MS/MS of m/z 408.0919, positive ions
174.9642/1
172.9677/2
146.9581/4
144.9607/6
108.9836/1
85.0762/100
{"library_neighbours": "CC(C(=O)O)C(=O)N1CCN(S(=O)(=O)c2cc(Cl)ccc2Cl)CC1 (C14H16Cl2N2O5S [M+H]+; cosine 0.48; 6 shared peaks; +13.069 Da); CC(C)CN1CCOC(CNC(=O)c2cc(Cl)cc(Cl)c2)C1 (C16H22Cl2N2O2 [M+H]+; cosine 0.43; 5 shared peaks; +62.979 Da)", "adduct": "[M+H]+", "candidate_formulas": "C16H23Cl2N3O3S (+2.2 ppm), C21H18N3O2PS (-2.7 ppm), C14H13N7O8 (+5.1 ppm), C12H19ClN7O5P (-6.8 ppm); 196 CHNOPSFCl formulas within 10 ppm", "formula": "C16H23Cl2N3O3S", "name": "4-(2,5-dichlorobenzenesulfonyl)-N-(pentan-3-yl)piperazine-1-carboxamide", "smiles": "CCC(CC)NC(=O)N1CCN(S(=O)(=O)c2cc(Cl)ccc2Cl)CC1", "instrument": "Bruker timsTOF Pro 2", "collision_energy": "60 eV", "ccs": "189.9"}
